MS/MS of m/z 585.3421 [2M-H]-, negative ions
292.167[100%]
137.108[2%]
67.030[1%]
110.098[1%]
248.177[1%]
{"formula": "C15H23N3O3", "fragments": "292.167 C15H22N3O3-", "smiles": "CCC(CC)n1nccc1C(=O)NC1(C(=O)O)CCCC1", "instrument": "Bruker timsTOF Pro 2", "collision_energy": "stepped 20/40/60 eV", "ccs": "248.3"}
